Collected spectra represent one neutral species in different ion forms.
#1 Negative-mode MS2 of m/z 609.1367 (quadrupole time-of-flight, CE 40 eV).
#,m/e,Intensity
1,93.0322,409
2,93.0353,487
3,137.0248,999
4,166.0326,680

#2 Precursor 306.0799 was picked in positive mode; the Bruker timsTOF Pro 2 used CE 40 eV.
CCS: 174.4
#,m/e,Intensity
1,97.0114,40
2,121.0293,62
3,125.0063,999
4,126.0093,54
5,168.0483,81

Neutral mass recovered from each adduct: 305.0720 from 609.1367 as [2M-H]-, 305.0726 from 306.0799 as [M+H]+.
FORMULA: C15H15NO4S
FRAGMENTS: from the [M+H]+ precursor, 168.0483 C8H10NOS+; 125.0063 C6H5OS+; 121.0293 C7H5O2+; 97.0114 C5H5S+
SMILES: Cc1ccc(C(=O)NCCOc2ccc(C(=O)O)cc2)s1
